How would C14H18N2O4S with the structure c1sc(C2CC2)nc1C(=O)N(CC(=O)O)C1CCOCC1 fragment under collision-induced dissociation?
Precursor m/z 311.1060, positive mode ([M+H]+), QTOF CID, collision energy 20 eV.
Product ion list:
- Strong [above 30% of base peak]: 227.049 [C9H11N2O3S+] 152.017 [C7H6NOS+]
- Medium [5-30%]: 181.044 [C8H9N2OS+] 239.049 [C10H11N2O3S+] 311.107 [C14H19N2O4S+] 170.028 209.038 [C9H9N2O2S+]
- Weak [below 5%]: 85.065 [C5H9O+] 114.092 [C6H12NO+]
